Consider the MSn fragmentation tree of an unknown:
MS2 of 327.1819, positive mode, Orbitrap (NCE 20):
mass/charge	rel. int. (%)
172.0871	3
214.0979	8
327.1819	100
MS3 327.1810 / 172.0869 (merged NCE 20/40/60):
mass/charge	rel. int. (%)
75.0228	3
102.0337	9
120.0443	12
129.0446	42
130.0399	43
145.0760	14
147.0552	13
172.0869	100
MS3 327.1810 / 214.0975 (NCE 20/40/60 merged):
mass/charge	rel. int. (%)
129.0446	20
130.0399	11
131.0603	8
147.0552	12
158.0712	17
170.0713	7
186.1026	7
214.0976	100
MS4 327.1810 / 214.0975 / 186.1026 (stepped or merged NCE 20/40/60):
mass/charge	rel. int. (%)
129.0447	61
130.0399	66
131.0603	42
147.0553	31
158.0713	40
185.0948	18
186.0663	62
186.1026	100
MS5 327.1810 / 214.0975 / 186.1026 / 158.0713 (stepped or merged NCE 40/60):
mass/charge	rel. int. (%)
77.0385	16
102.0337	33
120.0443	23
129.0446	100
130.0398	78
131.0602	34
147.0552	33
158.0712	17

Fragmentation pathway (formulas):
C18H23N4O2+, minus C8H13NO2 gives C10H10N3+
C18H23N4O2+, minus C6H11NO gives C12H12N3O+, minus CO gives C11H12N3+, minus C2H4 gives C9H8N3+
Which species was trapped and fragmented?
[M+H]+
Top-ranked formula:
C18H22N4O2
Known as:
2-[2-(piperidine-1-carbonyl)morpholin-4-yl]quinoxaline
Structure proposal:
O=C(C1CN(c2cnc3ccccc3n2)CCO1)N1CCCCC1
